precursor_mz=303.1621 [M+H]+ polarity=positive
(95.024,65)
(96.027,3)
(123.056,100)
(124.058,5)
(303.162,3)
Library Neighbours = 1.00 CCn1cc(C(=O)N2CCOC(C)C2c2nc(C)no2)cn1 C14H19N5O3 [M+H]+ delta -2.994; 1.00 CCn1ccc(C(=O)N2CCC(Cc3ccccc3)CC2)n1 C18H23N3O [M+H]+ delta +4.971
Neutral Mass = 302.1543
Candidate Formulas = C16H19FN4O (+1.8 ppm), C19H18N4 (+5.5 ppm), C10H21F3N4O3 (-5.8 ppm), C11H25F2N2O3P (-7.5 ppm); 25 CHNOPSFCl formulas within 10 ppm
Formula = C16H19FN4O
Fragments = 123.056 C6H7N2O+, 95.024 C4H3N2O+
Smiles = c1cc(F)ccc1N1CCN(C(=O)c2cnn(CC)c2)CC1
Instrument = Bruker timsTOF Pro 2
Collision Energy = stepped 20/40/60 eV
Ccs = 176.1
